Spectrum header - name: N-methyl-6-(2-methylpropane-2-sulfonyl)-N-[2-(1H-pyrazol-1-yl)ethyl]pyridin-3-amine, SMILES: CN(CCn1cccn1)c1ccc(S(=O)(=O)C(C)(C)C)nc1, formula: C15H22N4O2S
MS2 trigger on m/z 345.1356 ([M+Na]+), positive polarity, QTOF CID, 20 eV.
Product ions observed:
225.1109  100, 226.1068  8, 227.1147  3, 227.1191  4, 289.0797  6, 290.0747  4, 328.1085  3, 345.1347  23
